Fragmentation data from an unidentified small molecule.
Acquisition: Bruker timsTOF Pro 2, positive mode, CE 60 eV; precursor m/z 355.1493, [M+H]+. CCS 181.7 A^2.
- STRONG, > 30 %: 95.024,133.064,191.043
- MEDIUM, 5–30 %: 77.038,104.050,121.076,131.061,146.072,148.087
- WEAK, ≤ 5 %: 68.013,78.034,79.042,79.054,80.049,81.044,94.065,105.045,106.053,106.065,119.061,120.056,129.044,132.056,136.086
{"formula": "C15H17F3N6O", "rdbe": "9", "groups": "amide, pyrrolidine, pyrazole, trifluoromethyl", "smiles": "Nc1ccc(C2CCCN2C(=O)c2cnn(CCC(F)(F)F)c2)nn1"}
